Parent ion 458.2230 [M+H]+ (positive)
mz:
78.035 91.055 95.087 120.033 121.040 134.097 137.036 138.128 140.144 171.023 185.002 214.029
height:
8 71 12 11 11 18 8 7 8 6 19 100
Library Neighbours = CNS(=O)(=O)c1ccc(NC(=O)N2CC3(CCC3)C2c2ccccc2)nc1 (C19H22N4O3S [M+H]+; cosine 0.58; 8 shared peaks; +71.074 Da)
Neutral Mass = 457.2148
Candidate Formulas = C23H28F5N3O (+1.0 ppm), C23H31N5O3S (+2.1 ppm), C16H31F3N7O3P (-4.6 ppm); 142 CHNOPSFCl formulas within 10 ppm
Formula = C23H31N5O3S
Precursor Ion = C23H32N5O3S+
Smiles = CNS(=O)(=O)c1ccc(NC(=O)N2CCN(Cc3ccccc3)C3(CCCCC3)C2)nc1
Instrument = Bruker timsTOF Pro 2
Collision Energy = 60 eV
Ccs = 217.4
